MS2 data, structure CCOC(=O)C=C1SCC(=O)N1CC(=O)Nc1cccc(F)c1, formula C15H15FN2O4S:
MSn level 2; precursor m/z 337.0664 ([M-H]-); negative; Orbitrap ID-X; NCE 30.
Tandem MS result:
- Moderate: 57.9751 [CNS-] / 72.9746 [C2HOS-] / 110.0405 [C6H5FN-] / 112.0396 [C5H6NO2-] / 129.9960 [C4H4NO2S-] / 184.0063 [C7H6NO3S-] / 198.0221 [C8H8NO3S-] / 206.0610 / 235.0511 / 291.0237 [C13H8FN2O3S-] / 337.0652 [C15H14FN2O4S-]
- Intense: 153.9959 [C6H4NO2S-] / 186.0219 [C7H8NO3S-] / 217.0407 / 226.0169 [C9H8NO4S-] / 263.0826 [C13H12FN2O3-]
